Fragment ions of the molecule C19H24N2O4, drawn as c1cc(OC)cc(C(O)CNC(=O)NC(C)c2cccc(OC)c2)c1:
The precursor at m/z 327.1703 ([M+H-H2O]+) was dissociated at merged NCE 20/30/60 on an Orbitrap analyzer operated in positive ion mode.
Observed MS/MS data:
30-100%: [150.091 [C9H12NO+]]
5-30%: [135.080 [C9H11O+] 105.070 [C8H9+] 118.065 [C8H8N+] 121.065 [C8H9O+] 91.054 [C7H7+] 180.113 103.054 [C8H7+]]
